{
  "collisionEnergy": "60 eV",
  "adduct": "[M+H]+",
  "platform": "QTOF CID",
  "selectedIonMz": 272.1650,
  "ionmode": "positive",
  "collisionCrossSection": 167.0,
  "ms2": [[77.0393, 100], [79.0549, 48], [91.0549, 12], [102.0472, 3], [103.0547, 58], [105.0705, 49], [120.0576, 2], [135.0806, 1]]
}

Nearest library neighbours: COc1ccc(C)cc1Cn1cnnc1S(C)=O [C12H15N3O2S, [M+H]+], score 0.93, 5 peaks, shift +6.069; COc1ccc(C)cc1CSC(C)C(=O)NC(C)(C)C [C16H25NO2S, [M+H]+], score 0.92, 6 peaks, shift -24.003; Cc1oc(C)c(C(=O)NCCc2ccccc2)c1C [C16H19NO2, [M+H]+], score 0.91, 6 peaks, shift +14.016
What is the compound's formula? C17H21NO2
Rings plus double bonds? 8
Annotated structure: COc1cccc(CNC(CO)c2ccccc2)c1C
